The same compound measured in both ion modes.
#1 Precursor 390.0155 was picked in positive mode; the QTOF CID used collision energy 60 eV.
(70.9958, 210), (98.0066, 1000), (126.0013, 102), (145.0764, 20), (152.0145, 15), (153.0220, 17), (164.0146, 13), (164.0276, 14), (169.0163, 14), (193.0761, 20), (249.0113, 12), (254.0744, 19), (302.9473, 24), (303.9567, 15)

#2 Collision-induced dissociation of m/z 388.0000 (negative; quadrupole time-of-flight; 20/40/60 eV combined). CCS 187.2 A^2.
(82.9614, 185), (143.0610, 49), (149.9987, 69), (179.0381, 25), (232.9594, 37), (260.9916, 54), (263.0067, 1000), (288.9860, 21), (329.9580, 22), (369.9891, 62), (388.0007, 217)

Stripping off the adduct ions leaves 389.0082 from 390.0155 as [M+H]+; 389.0073 from 388.0000 as [M-H]-.
1. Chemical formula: C14H13ClFN3O3S2
2. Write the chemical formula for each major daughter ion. from the [M-H]- precursor, 369.9891 C14H10ClFN3O2S2-; 263.0067 C9H9ClFN2O2S-; 260.9916 C9H7ClFN2O2S-; 232.9594 C7H3ClFN2O2S-
3. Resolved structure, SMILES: O=C(Cc1cscn1)Nc1cc(S(=O)(=O)NC2CC2)c(Cl)cc1F
